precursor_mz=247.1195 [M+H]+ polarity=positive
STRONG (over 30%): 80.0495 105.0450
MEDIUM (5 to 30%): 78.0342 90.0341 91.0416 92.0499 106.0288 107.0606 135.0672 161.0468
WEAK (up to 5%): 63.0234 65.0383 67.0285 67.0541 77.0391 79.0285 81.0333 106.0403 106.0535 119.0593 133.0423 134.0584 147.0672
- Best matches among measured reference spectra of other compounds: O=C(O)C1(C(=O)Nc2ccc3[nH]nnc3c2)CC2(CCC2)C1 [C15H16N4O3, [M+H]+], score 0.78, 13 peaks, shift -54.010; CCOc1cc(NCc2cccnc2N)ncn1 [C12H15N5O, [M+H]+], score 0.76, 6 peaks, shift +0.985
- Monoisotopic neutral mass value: 246.1117
- Anyone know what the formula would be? C12H14N4O2
- Assign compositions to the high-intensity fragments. 161.0468 C7H5N4O+, 147.0672 C7H7N4+, 135.0672 C6H7N4+, 92.0499 C6H6N+, 91.0416 C6H5N+, 80.0495 C5H6N+, 78.0342 C5H4N+, 67.0541 C5H7+
- 2D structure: c1cc(NC(=O)C2CCCOC2)cc2nn[nH]c12
- MS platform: Bruker timsTOF Pro 2
- CE: 60 eV
- Collision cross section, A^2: 160.5
